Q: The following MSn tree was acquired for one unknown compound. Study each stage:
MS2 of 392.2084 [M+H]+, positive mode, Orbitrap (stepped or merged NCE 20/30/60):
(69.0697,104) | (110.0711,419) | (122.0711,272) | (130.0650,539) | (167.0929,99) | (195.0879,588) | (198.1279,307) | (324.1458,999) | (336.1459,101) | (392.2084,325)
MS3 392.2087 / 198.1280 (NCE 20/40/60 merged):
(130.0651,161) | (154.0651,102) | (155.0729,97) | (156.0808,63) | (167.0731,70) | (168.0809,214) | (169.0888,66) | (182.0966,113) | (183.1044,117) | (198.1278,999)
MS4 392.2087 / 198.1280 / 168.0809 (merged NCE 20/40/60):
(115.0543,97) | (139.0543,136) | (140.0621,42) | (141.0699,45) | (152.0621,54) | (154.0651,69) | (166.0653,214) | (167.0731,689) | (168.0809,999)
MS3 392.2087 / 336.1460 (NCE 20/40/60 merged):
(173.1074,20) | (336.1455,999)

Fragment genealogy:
C22H26N5O2+, minus C8H10N4O2 gives C14H16N+, minus C2H6 gives C12H10N+
C22H26N5O2+, minus C4H8 gives C18H18N5O2+
Question: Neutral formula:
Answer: C22H25N5O2
Question: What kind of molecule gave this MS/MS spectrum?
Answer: Pyrroloindoles
Question: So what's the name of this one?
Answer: 3,12-Dihydroroquefortine
Question: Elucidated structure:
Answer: c1(CC2NC(=O)C3CC4(C(C)(C)C=C)c5ccccc5NC4N3C2=O)cnc[nH]1
Question: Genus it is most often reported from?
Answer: Penicillium
